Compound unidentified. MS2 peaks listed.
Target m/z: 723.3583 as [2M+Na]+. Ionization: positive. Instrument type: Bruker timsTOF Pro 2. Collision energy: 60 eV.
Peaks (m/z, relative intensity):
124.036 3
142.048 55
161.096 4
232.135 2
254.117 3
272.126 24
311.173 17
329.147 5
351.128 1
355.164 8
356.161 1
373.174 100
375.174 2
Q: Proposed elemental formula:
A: C18H26N2O5
Q: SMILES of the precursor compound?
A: CC(NC(=O)c1ccc(C(C)(C)C)cc1)C(=O)NC(C(=O)O)C(C)O
